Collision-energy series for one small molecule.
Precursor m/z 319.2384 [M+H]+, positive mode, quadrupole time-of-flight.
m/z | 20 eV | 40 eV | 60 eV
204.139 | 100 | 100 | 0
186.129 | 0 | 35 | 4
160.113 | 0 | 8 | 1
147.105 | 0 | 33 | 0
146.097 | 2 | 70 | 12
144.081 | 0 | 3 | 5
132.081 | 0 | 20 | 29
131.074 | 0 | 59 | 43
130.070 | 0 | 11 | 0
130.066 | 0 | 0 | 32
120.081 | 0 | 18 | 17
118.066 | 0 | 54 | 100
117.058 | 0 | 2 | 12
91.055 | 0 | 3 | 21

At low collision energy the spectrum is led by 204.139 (C13H18NO+); at high energy, 118.066 (C8H8N+) takes over.
1. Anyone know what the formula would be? C19H30N2O2
2. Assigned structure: C1(CO)CCCC1NCc1ccccc1N1CC(C)OC(C)C1
